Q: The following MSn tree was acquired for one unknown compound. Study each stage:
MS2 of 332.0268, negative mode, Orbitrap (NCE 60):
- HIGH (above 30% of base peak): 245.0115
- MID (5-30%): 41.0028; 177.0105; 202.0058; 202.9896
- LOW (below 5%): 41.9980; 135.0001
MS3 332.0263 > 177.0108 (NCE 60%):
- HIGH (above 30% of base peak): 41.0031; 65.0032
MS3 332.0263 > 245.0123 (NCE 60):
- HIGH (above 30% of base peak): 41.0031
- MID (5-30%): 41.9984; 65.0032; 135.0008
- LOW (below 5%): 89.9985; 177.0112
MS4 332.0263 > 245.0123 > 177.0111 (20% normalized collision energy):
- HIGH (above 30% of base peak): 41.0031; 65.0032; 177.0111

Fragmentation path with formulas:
C15H11ClN3O2S- -(C5H5N3OS)-> C10H6ClO-
adduct	[M-H]-
formula	C15H12ClN3O2S
smiles	c1ccc(-c2ccc(C(=O)Nc3nnc(CC)s3)o2)c(Cl)c1
